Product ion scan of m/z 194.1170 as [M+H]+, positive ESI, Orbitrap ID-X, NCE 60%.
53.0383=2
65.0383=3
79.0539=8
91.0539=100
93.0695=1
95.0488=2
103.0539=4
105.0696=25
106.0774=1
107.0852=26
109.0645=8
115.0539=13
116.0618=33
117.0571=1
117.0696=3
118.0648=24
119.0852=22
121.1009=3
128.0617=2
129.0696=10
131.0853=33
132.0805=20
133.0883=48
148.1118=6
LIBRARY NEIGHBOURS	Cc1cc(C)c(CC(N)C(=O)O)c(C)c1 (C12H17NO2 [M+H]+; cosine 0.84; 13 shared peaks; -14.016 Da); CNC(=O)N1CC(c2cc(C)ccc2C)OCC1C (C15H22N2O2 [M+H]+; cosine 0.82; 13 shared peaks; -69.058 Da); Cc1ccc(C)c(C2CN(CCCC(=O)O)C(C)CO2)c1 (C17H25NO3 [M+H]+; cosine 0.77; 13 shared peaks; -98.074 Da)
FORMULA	C11H15NO2
FRAGMENTS	133.0883 C9H11N+, 131.0853 C10H11+, 116.0618 C9H8+, 107.0852 C8H11+, 91.0539 C7H7+
GROUPS	carboxylic acid, primary amine, benzene ring
NAME	2-amino-3-(3,4-dimethylphenyl)propanoic acid
SMILES	c1c(CC(N)C(=O)O)ccc(C)c1C
